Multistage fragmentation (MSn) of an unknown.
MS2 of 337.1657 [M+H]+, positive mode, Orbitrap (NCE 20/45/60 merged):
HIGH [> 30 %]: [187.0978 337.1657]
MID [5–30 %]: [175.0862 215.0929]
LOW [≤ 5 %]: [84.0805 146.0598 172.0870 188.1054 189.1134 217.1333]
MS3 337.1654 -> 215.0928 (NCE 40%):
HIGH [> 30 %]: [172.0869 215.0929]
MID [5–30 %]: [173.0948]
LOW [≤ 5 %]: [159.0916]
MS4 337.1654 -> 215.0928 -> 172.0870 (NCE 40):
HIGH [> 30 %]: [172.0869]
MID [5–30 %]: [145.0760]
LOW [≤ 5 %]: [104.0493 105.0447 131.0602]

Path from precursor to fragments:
C19H21N4O2+ -(C8H10O)-> C11H11N4O+ -(CHNO)-> C10H10N3+
- Formula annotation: C19H20N4O2
- Give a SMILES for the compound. CCOc1ccccc1C(=O)NCc1cc(-c2ccncc2)nn1C
